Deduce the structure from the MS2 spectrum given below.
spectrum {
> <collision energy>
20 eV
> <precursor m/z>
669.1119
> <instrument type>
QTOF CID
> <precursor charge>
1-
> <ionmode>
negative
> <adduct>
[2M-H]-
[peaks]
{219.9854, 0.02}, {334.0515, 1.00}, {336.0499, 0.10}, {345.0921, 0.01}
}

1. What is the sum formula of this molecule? C13H18ClNO5S
2. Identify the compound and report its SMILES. COc1cc(Cl)ccc1S(=O)(=O)NCC(C(=O)O)C(C)C
